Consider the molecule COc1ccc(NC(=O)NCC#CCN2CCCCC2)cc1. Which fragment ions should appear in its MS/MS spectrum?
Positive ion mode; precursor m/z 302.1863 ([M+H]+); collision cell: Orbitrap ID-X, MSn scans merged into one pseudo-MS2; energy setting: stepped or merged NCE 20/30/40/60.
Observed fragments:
"mass/charge","Int.","ion"
"302.1866","434","C17H24N3O2+"
"217.0973","1000","C12H13N2O2+"
"179.1178","79","C10H15N2O+"
"154.1225","712",""
"153.1385","45","C9H17N2+"
"143.0729","92",""
"136.1119","84","C9H14N+"
"122.0599","349","C7H8NO+"
"98.0963","108","C6H12N+"
"95.0490","113","C6H7O+"
"84.0806","444","C5H10N+"
"70.0650","65","C4H8N+"
"68.0494","864","C4H6N+"
"56.0494","87","C3H6N+"
"53.0386","45","C4H5+"
"41.0386","140","C3H5+"
